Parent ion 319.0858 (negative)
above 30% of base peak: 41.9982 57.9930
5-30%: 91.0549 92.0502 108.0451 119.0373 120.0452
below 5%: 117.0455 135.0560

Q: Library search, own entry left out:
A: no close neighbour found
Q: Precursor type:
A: [M+Cl]-
Q: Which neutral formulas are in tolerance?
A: C7H18FN6O3P (+0.7 ppm), C16H16N2O3 (+1.1 ppm), C14H18F2N2S (+1.8 ppm), C8H20N4O5S (+3.4 ppm), C14H21O4P (-4.7 ppm); 16 CHNOPSFCl formulas within 5 ppm
Q: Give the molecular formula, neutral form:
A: C16H16N2O3
Q: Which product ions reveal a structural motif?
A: 41.9982 = cyanate
Q: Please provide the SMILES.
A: O=C(NO)c1cccc(C(=O)NCCc2ccccc2)c1
Q: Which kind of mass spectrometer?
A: Orbitrap ID-X
Q: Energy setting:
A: NCE 60
